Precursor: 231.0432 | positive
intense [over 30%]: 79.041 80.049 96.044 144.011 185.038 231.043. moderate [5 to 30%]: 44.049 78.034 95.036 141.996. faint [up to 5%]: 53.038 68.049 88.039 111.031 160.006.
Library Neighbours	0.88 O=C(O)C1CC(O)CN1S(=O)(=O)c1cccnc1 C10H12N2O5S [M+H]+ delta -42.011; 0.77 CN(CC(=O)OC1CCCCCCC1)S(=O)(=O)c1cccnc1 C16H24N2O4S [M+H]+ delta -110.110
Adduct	[M+H]+
Formula	C8H10N2O4S
Precursor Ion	C8H11N2O4S+
Groups	carboxylic acid; sulfonamide; pyridine
Smiles	CN(CC(=O)O)S(=O)(=O)c1cccnc1
Instrument	Orbitrap ID-X
Collision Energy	30% (normalized)
